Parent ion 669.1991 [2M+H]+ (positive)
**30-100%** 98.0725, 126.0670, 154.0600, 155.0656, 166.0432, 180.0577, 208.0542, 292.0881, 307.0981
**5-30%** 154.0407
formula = C14H15ClN6O2
fragments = 180.0577 C10H11ClN+, 166.0432 C9H9ClN+, 155.0656 C4H7N6O+
rdbe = 10
smiles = CC(NC(=O)Cn1cnnn1)C(=O)N1CCc2ccc(Cl)cc21
name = N-[(2R)-1-(6-chloro-2,3-dihydro-1H-indol-1-yl)-1-oxopropan-2-yl]-2-(1H-1,2,3,4-tetrazol-1-yl)acetamide
instrument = Bruker timsTOF Pro 2
collision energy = 40 eV
ccs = 231.0
